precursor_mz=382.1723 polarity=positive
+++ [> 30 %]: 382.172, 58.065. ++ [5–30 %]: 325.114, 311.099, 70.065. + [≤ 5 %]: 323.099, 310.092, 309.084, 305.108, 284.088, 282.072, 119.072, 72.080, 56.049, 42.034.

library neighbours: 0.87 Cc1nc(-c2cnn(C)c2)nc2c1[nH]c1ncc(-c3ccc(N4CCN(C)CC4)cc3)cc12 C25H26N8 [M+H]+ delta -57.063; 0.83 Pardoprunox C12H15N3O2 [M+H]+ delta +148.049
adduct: [M+H]+
neutral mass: 381.1653
candidate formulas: C22H21F2N3O (-0.6 ppm), C9H26ClF2N9OS (+3.3 ppm), C15H28ClN3O6 (-4.3 ppm); 39 CHNOPSFCl formulas within 5 ppm
formula: C22H21F2N3O
groups: phenol; tertiary amine; aniline nitrogen; benzene ring; pyridine; piperazine; aryl fluoride
smiles: CN1CCN(c2ccc(-c3ccncc3-c3cc(F)c(O)c(F)c3)cc2)CC1
instrument: Orbitrap ID-X
collision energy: merged NCE 20/45/60
